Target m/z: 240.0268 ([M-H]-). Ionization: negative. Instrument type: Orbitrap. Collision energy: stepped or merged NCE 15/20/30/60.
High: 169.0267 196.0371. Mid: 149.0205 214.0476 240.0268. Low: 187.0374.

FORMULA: C11H6F3NO2
FRAGMENTS: 196.0371 C10H5F3N-
NEUTRAL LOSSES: CO2 (carbon dioxide) to 196.0371
SMILES: O=C(O)c1cncc2c(C(F)(F)F)cccc12
